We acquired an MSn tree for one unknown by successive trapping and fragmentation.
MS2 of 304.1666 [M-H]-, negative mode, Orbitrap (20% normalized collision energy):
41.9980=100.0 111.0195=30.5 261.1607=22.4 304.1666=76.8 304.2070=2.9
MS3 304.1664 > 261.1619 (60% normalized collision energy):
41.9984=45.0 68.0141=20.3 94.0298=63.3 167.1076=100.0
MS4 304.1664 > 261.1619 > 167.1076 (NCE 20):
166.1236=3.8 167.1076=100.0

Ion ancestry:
C16H22N3O3- -(CHNO)-> C15H21N2O2-
{"formula": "C16H23N3O3", "smiles": "O=C(NCCn1ccc(=O)[nH]c1=O)C1CC1C1CCCCC1"}
